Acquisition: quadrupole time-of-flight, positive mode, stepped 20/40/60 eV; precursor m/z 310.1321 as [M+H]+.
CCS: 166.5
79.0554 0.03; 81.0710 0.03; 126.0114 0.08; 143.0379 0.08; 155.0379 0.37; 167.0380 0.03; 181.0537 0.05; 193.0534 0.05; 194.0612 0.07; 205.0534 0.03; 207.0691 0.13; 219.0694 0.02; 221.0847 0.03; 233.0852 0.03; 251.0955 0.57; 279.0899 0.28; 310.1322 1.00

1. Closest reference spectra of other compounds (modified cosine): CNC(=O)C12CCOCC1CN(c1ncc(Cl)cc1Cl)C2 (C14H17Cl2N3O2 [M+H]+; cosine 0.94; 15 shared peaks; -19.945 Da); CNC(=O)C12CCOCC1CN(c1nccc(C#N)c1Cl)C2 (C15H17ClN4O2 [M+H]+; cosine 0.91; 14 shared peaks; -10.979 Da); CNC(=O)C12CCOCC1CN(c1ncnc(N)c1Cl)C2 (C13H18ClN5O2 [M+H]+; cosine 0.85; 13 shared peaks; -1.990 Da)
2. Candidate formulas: C15H20ClN3O2 (+1.4 ppm), C13H16F5N3 (-5.2 ppm), C16H23NOS2 (+8.8 ppm), C12H24ClN3O2S (-9.6 ppm); 33 CHNOPSFCl formulas within 10 ppm
3. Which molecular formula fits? C15H20ClN3O2
4. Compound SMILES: CNC(=O)C12CCOCC1CN(c1nccc(C)c1Cl)C2
